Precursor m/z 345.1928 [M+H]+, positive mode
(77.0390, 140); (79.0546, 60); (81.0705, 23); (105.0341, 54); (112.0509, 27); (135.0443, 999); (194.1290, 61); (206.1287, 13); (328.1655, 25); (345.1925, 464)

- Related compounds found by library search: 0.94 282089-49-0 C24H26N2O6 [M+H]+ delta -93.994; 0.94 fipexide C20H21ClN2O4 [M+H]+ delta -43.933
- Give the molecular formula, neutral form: C18H24N4O3
- Top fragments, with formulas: 194.1290 C10H16N3O+; 135.0443 C8H7O2+; 105.0341 C7H5O+; 79.0546 C6H7+; 77.0390 C6H5+
- Structure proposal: N(Cc1cccc2c1OCO2)C1CCCCC1Cc1n[nH]c(=O)n1C
- Instrument: Bruker timsTOF Pro 2
- Collision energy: 20/40/60 eV combined
- Collision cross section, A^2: 182.1
